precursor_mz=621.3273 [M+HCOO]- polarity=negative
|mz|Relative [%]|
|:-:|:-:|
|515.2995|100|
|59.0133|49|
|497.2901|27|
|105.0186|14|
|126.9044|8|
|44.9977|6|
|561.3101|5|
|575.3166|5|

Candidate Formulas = C24H49ClF3N6O2P (-0.7 ppm), C32H48O9 (-1.3 ppm), C20H50FN10O2PS2 (+1.7 ppm), C39H45ClN2 (+3.4 ppm); 141 CHNOPSFCl formulas within 5 ppm
Formula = C32H48O9
Fragments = 515.2995 C30H43O7-, 497.2901 C30H41O6-, 59.0133 C2H3O2-, 44.9977 CHO2-
Class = Steroids and steroid derivatives / Steroid lactones
Np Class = Terpenoids / Steroids
Smiles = COC1CC(OC2CCC3(C)C(CCC4C3CCC3(C)C(C5=CC(=O)OC5)C(OC(C)=O)CC43O)C2)OC(C)C1O
Name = Oleandrin
Instrument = Orbitrap ID-X
Collision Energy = NCE 15
